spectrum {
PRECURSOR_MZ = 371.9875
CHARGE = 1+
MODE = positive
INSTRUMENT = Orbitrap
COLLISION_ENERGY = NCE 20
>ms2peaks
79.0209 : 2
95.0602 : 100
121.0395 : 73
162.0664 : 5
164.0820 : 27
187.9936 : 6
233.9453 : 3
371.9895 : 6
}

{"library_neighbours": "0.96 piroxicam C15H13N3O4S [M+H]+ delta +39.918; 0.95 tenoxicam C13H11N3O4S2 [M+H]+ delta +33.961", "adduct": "[M+H]+", "formula": "C13H10ClN3O4S2", "fragments": "187.9936 C7H7ClNOS+, 164.0820 C8H10N3O+, 162.0664 C8H8N3O+, 121.0395 C6H5N2O+, 95.0602 C5H7N2+", "class": "Carboxylic acids and derivatives / Amino acids, peptides, and analogues", "name": "Lornoxicam", "smiles": "CN1C(C(=O)Nc2ccccn2)=C(O)c2sc(Cl)cc2S1(=O)=O"}
